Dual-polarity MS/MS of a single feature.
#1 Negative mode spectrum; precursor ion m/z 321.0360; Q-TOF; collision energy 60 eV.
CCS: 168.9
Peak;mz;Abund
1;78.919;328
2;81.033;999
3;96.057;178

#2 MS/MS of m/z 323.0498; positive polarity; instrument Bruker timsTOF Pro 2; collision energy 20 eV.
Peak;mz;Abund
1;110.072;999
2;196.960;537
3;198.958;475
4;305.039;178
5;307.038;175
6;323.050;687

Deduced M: 322.0433 from 321.0360 as [M-H]-, 322.0425 from 323.0498 as [M+H]+.
Q: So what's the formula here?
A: C13H15BrN4O
Q: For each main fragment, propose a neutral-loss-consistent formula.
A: from the [M-H]- precursor, 96.057 C4H6N3-, 78.919 Br-
Q: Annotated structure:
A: c1(Br)ccc(C(=O)NCCc2nncn2C)c(C)c1
